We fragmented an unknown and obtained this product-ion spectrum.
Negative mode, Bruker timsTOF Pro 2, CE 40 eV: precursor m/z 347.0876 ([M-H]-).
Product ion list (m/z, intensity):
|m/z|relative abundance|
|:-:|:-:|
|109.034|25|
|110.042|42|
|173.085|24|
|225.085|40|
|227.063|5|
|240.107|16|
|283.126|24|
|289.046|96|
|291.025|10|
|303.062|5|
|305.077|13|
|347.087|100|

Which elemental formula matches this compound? C17H17FN2O3S
Resolved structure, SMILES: c1(NS(=O)(=O)c2ccc3c(c2)CC(C)N3C(C)=O)cccc(F)c1
State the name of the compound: 1-acetyl-N-(3-fluorophenyl)-2-methyl-2,3-dihydro-1H-indole-5-sulfonamide
